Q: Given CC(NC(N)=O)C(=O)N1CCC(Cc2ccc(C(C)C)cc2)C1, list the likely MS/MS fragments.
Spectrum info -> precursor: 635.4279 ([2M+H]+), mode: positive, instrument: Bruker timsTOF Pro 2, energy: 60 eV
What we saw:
abundant:
204.175 [C14H22N+]; 275.212 [C17H27N2O+]
less abundant:
145.102 [C11H13+]; 301.190 [C18H25N2O2+]
low abundance:
133.100 [C10H13+]; 205.183 [C14H23N+]; 230.191 [C16H24N+]; 258.187 [C17H24NO+]
Collision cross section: 244.5
